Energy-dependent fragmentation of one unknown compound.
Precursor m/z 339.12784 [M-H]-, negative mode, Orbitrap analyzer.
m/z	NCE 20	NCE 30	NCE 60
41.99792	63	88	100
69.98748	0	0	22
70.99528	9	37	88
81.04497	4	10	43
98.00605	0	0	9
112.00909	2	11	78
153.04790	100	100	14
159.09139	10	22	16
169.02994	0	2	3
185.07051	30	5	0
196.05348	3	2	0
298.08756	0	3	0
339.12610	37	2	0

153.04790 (C7H9N2S-) rules the low-energy spectrum, and 41.99792 (CNO-) rules the high-energy one.
fragments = 185.07051 C11H9N2O-, 159.09139 C10H11N2-, 153.04790 C7H9N2S-, 112.00909 C4H4N2S-, 41.99792 CNO-
formula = C18H20N4OS
smiles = Cc1nc(NC2CC2)sc1C(=O)NCCc1c[nH]c2ccccc12
